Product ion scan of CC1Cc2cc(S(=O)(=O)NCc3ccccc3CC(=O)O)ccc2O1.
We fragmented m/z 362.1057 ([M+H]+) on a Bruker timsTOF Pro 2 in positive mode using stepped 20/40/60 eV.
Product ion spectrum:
"77.0391","113" [C6H5+] "79.0534","32" [C6H7+] "91.0541","98" [C7H7+] "93.0705","300" [C7H9+] "103.0545","104" [C8H7+] "105.0709","93" [C8H9+] "121.0651","383" [C8H9O+] "131.0506","35" [C9H7O+] "133.0654","404" [C9H9O+] "149.0600","881" [C9H9O2+] "197.0268","1000" [C9H9O3S+] "214.0534","72" [C9H12NO3S+] "344.0957","38" [C18H18NO4S+]
CCS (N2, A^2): 183.9
